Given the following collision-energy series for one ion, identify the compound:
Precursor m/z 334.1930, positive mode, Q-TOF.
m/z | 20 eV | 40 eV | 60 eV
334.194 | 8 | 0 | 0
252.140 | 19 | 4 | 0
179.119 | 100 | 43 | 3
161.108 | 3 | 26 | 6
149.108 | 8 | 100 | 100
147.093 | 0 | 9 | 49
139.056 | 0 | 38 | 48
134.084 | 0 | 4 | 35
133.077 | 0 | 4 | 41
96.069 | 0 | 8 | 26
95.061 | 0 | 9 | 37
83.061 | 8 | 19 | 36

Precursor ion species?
[M+H]+
Annotated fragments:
252.140 C14H19FNO2+, 139.056 C8H8FO+, 96.069 C5H8N2+, 95.061 C5H7N2+, 83.061 C4H7N2+
Candidate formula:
C18H24FN3O2
Report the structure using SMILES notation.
c1ccc(OC)c(F)c1CNC(c1nccn1C)C1CCOCC1
